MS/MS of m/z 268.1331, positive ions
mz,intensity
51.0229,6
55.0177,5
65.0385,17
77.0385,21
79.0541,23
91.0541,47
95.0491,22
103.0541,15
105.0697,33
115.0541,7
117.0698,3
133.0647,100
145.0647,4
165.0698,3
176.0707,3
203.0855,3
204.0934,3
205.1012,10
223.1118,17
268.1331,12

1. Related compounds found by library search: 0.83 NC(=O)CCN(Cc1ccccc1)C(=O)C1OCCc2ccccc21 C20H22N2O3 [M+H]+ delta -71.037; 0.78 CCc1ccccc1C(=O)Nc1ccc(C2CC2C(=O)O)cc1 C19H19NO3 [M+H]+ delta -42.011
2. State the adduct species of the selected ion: [M+H]+
3. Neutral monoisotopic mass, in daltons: 267.1259
4. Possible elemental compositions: C17H17NO2 (-0.4 ppm), C8H19FN5O2P (-0.8 ppm), C9H19ClFN5O (-1.5 ppm), C11H23Cl2N3 (-4.0 ppm); 11 CHNOPSFCl formulas within 5 ppm
5. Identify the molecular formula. C17H17NO2
6. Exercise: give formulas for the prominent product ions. 223.1118 C16H15O+, 133.0647 C9H9O+, 115.0541 C9H7+, 105.0697 C8H9+, 103.0541 C8H7+, 91.0541 C7H7+, 79.0541 C6H7+, 77.0385 C6H5+
7. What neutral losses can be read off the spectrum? CH3NO (formamide (or NH3 + CO)) to 223.1118
8. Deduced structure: O=C(NCc1ccccc1)C1OCCc2ccccc21
9. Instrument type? Orbitrap ID-X, MSn scans merged into one pseudo-MS2
10. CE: stepped or merged NCE 15/20/40/60
